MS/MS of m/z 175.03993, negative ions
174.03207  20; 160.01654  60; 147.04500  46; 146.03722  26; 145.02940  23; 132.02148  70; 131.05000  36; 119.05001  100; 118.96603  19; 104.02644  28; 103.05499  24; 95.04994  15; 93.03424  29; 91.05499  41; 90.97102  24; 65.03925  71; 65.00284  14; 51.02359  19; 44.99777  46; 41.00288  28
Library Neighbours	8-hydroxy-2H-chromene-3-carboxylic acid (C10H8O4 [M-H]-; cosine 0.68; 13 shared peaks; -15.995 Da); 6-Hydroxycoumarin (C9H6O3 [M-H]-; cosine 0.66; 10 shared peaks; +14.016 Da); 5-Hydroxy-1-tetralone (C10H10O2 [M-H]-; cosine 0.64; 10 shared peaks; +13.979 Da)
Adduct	[M-H]-
Formula	C10H8O3
Fragments	160.01654 C9H4O3-; 132.02148 C8H4O2-; 119.05001 C8H7O-
Neutral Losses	CH3 (a methyl radical) to 160.01654
Class	Coumarins and derivatives / Hydroxycoumarins
Smiles	c1(C)cc(=O)oc2ccc(O)cc12
Name	6-Hydroxy-4-methylcoumarin
Instrument	Orbitrap ID-X
Collision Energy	60% (normalized)
